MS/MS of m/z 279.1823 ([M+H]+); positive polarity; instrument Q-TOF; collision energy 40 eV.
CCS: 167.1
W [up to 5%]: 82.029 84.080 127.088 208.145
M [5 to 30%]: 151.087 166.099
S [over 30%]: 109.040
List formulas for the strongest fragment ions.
166.099 C8H12N3O+, 151.087 C8H11N2O+, 109.040 C5H5N2O+
Suggest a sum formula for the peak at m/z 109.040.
C5H5N2O+
Molecular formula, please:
C14H22N4O2
Equivalents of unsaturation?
6
Known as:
3-methyl-4-[5-methyl-1-(propan-2-yl)-1H-pyrazole-4-carbonyl]-1,4-diazepan-2-one
Compound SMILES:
Cc1c(C(=O)N2CCCNC(=O)C2C)cnn1C(C)C
